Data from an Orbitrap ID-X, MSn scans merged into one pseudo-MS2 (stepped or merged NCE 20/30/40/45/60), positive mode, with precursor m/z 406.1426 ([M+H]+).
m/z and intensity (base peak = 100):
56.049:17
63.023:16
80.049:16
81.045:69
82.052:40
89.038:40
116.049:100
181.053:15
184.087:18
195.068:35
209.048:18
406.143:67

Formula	C22H20ClN5O
Smiles	N#Cc1ccc(Cn2cncc2CN2CCN(c3cccc(Cl)c3)C(=O)C2)cc1
